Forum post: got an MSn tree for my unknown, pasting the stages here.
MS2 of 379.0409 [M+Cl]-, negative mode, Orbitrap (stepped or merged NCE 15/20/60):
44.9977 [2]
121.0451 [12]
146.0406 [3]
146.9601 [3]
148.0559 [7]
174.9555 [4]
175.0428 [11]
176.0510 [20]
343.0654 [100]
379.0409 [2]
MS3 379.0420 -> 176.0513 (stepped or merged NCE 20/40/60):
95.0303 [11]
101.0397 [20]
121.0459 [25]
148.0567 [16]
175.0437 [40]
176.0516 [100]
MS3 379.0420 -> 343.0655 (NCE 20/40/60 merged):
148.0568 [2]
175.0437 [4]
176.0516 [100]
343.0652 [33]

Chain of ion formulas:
C18H14Cl2FN2O2- -(C8H7Cl2NO)-> C10H7FNO-
C18H14Cl2FN2O2- -(ClH)-> C18H13ClFN2O2-
Based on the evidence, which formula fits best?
C18H14ClFN2O2
Structure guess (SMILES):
c1cc(Cl)c(C)c(NC(=O)Cc2cc(-c3ccc(F)cc3)on2)c1
